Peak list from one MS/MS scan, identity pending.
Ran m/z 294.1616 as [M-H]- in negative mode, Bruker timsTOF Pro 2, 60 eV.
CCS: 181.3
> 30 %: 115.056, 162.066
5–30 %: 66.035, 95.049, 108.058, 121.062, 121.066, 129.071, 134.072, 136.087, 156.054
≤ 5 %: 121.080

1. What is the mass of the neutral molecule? 295.1685
2. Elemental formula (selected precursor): C18H20N3O-
3. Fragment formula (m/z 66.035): C4H4N-
4. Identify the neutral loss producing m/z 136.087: C11H10O
5. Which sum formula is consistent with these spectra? C18H21N3O
6. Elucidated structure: Cc1ccccc1C1CC1C(=O)Nc1[nH]nc(C2CC2)c1C
